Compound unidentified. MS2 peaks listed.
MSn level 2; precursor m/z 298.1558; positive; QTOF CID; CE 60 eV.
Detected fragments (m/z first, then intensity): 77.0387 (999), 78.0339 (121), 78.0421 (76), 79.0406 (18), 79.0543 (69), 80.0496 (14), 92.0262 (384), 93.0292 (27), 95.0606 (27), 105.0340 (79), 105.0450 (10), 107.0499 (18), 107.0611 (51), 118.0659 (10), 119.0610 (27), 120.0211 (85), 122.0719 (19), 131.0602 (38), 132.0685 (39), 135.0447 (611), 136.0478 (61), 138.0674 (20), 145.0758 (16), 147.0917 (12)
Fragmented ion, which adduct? [M+H]+. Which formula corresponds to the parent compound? C17H19N3O2. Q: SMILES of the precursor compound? COc1ccccc1C(=O)NC1CCN(c2ccccn2)C1.
